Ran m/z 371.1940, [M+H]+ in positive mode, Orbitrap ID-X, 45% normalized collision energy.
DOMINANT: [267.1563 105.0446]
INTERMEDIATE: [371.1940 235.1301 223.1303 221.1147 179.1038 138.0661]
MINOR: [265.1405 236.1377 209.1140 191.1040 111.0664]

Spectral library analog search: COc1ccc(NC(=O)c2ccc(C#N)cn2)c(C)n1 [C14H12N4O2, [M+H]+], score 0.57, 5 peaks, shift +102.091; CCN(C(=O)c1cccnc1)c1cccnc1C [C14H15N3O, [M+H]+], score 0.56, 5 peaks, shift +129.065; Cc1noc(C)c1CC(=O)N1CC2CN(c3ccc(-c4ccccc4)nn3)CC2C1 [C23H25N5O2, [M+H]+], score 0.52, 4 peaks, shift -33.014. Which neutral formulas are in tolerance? C17H22N8O2 (+0.4 ppm), C17H36ClO2PS (+1.4 ppm), C22H24F2N2O (+2.8 ppm); 30 CHNOPSFCl formulas within 5 ppm. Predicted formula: C17H22N8O2. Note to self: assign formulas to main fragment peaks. 267.1563 C11H19N6O2+, 223.1303 C9H15N6O+, 221.1147 C9H13N6O+, 179.1038 C7H11N6+, 105.0446 C6H5N2+. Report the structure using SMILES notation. C(=NNc1nc(N2CCOCC2)nc(N2CCOCC2)n1)c1ccccn1. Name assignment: 2,4-di(morpholin-4-yl)-6-((2E)-2-(pyridin-2-ylmethylidene)hydrazinyl)-1,3,5-triazine.
